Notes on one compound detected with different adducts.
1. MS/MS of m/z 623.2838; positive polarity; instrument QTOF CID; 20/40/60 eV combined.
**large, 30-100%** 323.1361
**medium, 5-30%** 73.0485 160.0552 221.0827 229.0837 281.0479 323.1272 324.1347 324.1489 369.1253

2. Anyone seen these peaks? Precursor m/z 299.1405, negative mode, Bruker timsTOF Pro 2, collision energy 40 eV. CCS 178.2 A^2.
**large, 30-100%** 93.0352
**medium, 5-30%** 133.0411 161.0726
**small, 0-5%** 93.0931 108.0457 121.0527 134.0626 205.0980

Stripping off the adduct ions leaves 300.1473 from 623.2838 as [2M+Na]+; 300.1478 from 299.1405 as [M-H]-.
Formula: C17H20N2O3. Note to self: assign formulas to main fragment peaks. from the [M-H]- precursor, 205.0980 C11H13N2O2-, 161.0726 C9H9N2O-, 133.0411 C7H5N2O-, 108.0457 C6H6NO-, 93.0352 C6H5O-. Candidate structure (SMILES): c1cccc(OC(C)C(C)NC(=O)c2c[nH]c(C)cc2=O)c1.
